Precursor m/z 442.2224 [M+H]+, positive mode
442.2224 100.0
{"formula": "C25H31NO6", "class": "Steroids and steroid derivatives / Pregnane steroids", "smiles": "CC(=O)OCC(=O)C12N=C(C)OC1CC1C3CCC4=CC(=O)C=CC4(C)C3C(O)CC12C", "name": "Deflazacort", "instrument": "Orbitrap ID-X", "collision_energy": "NCE 20%"}
